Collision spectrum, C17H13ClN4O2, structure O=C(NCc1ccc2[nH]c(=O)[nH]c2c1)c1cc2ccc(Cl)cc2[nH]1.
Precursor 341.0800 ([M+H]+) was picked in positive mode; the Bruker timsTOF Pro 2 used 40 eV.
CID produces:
92.0499: 2.1;
117.0573: 2.2;
135.0558: 3.6;
147.0559: 100.0;
150.0116: 2.8;
152.0264: 3.9;
164.0826: 49.8;
178.0064: 9.3;
190.0619: 6.9
Ion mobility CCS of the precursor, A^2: 197.1
